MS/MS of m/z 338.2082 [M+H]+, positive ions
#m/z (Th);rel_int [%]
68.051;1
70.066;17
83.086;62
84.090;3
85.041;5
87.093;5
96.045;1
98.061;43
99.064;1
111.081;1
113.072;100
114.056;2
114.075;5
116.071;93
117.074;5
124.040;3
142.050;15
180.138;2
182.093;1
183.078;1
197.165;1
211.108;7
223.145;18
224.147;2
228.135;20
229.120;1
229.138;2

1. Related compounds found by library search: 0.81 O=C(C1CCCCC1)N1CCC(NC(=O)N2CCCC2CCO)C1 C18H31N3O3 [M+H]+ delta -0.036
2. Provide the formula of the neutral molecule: C17H27N3O4
3. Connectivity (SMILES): O=C(O)C1CCN(C(=O)NC2CCN(C(=O)C3CCCCC3)C2)C1
4. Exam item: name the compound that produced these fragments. 1-[(1-cyclohexanecarbonylpyrrolidin-3-yl)carbamoyl]pyrrolidine-3-carboxylic acid
5. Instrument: Bruker timsTOF Pro 2
6. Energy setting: 40 eV
7. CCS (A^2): 182.2
